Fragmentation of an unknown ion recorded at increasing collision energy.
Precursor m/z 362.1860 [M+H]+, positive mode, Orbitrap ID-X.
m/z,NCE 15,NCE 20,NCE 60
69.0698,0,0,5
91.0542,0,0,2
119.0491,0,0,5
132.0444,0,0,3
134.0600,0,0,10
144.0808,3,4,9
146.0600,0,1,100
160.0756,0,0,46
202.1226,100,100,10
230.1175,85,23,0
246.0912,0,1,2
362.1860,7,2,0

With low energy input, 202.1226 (C13H16NO+) is the prominent product ion; with high energy input, 146.0600 (C9H8NO+) is.
- Annotated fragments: 230.1175 C14H16NO2+, 202.1226 C13H16NO+, 160.0756 C10H10NO+, 146.0600 C9H8NO+
- Elemental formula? C22H23N3O2
- Give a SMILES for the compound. N1(C(CC(C)C)C(=O)Nc2cccc3[nH]ccc23)Cc2ccccc2C1=O
